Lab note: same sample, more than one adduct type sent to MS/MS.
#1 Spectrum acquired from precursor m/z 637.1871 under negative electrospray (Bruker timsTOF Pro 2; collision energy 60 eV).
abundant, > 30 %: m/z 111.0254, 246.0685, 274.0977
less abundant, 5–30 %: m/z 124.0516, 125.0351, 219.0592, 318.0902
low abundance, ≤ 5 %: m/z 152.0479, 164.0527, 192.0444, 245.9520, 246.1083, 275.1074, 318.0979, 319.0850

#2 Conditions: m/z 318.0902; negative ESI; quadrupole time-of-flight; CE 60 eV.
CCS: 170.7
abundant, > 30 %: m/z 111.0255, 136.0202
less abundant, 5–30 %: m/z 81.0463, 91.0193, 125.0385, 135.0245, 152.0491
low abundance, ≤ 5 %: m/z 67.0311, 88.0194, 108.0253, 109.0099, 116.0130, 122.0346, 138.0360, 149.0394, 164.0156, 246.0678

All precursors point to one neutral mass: 319.0972 from 637.1871 as [2M-H]-, 319.0975 from 318.0902 as [M-H]-.
Which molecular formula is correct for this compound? C15H14FN3O4
Top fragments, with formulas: from the [2M-H]- precursor, 246.0685 C12H9FN3O2-; 125.0351 C5H5N2O2-; 124.0516 C5H6N3O-; 111.0254 C6H4FO-
Structure, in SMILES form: Cn1ncc(C(=O)O)c1C(=O)NC1CCOc2ccc(F)cc21
